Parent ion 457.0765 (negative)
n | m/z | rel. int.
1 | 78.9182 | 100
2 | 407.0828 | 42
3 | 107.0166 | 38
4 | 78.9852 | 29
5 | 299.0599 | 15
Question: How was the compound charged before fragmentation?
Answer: [M+Cl]-
Question: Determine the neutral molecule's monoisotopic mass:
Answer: 422.1067
Question: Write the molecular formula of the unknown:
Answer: C20H23ClN2O4S
Question: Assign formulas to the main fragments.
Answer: 407.0828 C19H20ClN2O4S-; 299.0599 C16H12ClN2O2-; 107.0166 C3H7O2S-
Question: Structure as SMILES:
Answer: CCCS(=O)(=O)N1CCCc2cc(NC(=O)c3cc(Cl)ccc3OC)ccc21
Question: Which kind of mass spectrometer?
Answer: Orbitrap ID-X
Question: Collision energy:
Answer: 20% (normalized)
